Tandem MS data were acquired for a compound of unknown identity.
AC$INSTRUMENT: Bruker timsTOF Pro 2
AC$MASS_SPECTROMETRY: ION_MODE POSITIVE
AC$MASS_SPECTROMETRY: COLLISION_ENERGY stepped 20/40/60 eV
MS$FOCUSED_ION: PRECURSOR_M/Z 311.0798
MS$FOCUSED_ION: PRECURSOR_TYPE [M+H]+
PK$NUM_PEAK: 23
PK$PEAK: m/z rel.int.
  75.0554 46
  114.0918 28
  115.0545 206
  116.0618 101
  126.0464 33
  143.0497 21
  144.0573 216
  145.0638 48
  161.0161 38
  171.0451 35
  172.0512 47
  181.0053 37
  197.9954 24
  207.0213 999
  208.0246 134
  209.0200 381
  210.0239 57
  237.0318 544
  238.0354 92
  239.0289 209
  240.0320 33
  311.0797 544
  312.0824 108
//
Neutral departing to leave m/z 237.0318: C2H6N2O. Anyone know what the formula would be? C14H15ClN2O4. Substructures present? phenol, urea, benzene ring, aryl chloride. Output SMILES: CN1C(=O)NC2c3cc(Cl)cc(O)c3OC13CCOCC23.
